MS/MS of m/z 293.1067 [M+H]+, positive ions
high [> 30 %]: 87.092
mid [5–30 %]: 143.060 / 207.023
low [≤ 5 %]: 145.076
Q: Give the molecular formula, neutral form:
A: C13H16N4O2S
Q: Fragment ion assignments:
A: 207.023 C9H7N2O2S+; 143.060 C9H7N2+; 87.092 C4H11N2+
Q: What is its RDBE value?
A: 8
Q: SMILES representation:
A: c1ccc2cccc(NS(=O)(=O)N3CCNCC3)c2n1
Q: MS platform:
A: Orbitrap ID-X
Q: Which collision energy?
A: NCE 20
